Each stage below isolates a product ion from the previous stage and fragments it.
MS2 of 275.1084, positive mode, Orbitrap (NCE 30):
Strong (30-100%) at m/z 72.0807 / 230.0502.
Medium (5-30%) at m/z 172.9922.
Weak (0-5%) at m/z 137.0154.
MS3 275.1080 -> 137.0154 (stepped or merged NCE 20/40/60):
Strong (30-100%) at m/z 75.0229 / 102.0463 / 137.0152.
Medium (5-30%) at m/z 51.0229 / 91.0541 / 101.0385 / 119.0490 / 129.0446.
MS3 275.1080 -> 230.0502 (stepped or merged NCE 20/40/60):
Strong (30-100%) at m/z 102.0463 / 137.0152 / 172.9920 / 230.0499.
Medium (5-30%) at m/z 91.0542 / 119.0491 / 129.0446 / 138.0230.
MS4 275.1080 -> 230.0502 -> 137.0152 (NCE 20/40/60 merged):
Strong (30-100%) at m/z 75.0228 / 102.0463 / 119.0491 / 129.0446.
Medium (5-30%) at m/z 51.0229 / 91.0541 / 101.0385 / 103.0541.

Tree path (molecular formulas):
C13H21Cl2N2+ -(C5H15ClN2)-> C8H6Cl+
C13H21Cl2N2+ -(C2H7N)-> C11H14Cl2N+ -(C3H8ClN)-> C8H6Cl+
Precursor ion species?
[M+H]+
Molecular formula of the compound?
C13H20Cl2N2
Is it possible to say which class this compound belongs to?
Benzene and substituted derivatives / Phenethylamines
Annotation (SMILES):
CN(C)CCN(C)CCc1ccc(Cl)c(Cl)c1
